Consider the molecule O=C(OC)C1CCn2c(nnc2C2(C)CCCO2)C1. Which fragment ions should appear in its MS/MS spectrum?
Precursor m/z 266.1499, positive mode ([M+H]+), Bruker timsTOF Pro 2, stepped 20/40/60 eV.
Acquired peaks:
strong (>30%): 182.093 [C8H12N3O2+] 266.151 [C13H20N3O3+] 122.072 [C6H8N3+]
medium (5-30%): 85.066 [C5H9O+] 95.061 78.035
weak (<5%): 150.067 [C7H8N3O+] 120.056 [C6H6N3+] 107.048
Ion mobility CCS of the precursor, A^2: 157.7
